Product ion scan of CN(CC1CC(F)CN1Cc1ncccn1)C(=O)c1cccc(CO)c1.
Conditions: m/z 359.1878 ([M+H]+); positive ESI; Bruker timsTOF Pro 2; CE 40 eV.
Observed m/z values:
80.0494 183
81.0446 210
81.0571 121
89.0384 124
94.0651 221
107.0586 392
135.0446 999
157.0767 138
174.1032 693
194.1095 775
